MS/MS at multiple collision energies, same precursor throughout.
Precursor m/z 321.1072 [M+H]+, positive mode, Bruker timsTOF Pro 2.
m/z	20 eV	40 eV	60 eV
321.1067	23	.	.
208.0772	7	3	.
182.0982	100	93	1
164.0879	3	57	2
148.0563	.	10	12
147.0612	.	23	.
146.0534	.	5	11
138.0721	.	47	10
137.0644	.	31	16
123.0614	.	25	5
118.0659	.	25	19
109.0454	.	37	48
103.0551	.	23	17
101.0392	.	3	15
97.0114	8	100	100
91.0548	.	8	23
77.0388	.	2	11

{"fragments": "182.0982 C10H13FNO+, 164.0879 C10H11FN+, 148.0563 C9H7FN+, 147.0612 C10H8F+, 146.0534 C10H7F+, 138.0721 C8H9FN+, 123.0614 C8H8F+, 109.0454 C7H6F+", "formula": "C16H17FN2O2S", "smiles": "O=C(NCc1ccsc1)N1CCOC(c2ccccc2F)C1"}
